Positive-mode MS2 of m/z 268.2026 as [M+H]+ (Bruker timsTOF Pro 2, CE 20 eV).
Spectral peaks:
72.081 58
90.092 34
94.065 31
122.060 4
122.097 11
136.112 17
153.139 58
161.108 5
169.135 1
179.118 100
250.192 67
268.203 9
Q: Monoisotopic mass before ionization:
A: 267.1947
Q: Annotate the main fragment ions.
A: 250.192 C14H24N3O+, 179.118 C10H15N2O+, 153.139 C9H17N2+, 90.092 C4H12NO+, 72.081 C4H10N+
Q: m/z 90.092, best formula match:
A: C4H12NO+
Q: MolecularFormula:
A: C14H25N3O2
Q: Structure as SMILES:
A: CC(CCc1cccn1C)NC(=O)NCC(C)(C)O
